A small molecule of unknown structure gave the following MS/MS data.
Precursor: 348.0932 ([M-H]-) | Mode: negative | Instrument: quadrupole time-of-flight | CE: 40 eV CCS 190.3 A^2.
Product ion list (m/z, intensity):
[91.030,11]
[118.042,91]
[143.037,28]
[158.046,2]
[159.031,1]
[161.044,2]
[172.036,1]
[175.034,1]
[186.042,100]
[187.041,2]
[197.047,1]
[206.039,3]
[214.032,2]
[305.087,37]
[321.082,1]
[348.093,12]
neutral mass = 349.0997
fragments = 143.037 C7H3N4-, 118.042 C6H4N3-
formula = C18H15N5OS
rdbe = 14
smiles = Cc1sc(NC(=O)c2ccc3nncn3c2)nc1Cc1ccccc1
